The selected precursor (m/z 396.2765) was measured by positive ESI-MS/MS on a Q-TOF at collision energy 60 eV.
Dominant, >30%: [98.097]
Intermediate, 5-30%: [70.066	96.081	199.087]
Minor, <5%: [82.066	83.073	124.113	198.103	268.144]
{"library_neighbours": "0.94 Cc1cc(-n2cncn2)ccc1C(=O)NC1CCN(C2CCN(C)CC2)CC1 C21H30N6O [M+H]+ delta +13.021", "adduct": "[M+H]+", "candidate_formulas": "C23H33N5O (+1.8 ppm), C19H38FNO6 (+2.3 ppm), C19H41NO5S (-3.3 ppm), C17H38FN5O2S (-9.6 ppm); 24 CHNOPSFCl formulas within 10 ppm", "formula": "C23H33N5O", "fragments": "199.087 C12H11N2O+, 98.097 C6H12N+, 70.066 C4H8N+", "smiles": "Cc1ccc(-c2cc(C(=O)NC3CCN(C4CCN(C)CC4)CC3)[nH]n2)cc1C"}
